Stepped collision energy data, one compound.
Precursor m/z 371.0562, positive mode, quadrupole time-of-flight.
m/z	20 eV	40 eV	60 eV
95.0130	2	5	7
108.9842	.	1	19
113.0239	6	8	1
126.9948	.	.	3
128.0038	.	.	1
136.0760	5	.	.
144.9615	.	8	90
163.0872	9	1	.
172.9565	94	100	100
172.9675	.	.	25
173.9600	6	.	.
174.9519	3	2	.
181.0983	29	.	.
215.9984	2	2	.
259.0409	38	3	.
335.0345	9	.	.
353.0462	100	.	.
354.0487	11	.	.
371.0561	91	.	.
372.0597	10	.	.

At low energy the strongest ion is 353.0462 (C16H15Cl2N2O3+), but at high energy 172.9565 (C7H3Cl2O+) outgrows it.
{"adduct": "[M+H]+", "formula": "C16H16Cl2N2O4", "smiles": "O=C(c1cccc(Cl)c1Cl)N1CCN(C(=O)C2(C(=O)O)CC2)CC1", "name": "1-[4-(2,3-dichlorobenzoyl)piperazine-1-carbonyl]cyclopropane-1-carboxylic acid"}
